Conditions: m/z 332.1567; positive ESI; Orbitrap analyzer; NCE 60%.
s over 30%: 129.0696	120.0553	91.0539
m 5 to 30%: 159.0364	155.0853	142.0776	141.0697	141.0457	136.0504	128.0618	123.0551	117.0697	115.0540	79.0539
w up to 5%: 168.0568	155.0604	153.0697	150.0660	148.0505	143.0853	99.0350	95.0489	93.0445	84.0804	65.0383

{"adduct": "[M+H]+", "neutral_mass": "331.1496", "fragments": "159.0364 C6H5F2N2O+, 142.0776 C6H9FN3+, 141.0457 C6H6FN2O+, 129.0696 C10H9+, 128.0618 C5H7FN3+, 120.0553 C6H6N3+, 115.0540 C9H7+, 91.0539 C7H7+", "diagnostic_ions": "91.0539 = benzyl/tropylium", "formula": "C18H19F2N3O", "groups": "amide, benzene ring, pyrazole", "smiles": "n1(C)cc(C(=O)N2CC3(CC(c4ccccc4)C3)C2)c(C(F)F)n1"}
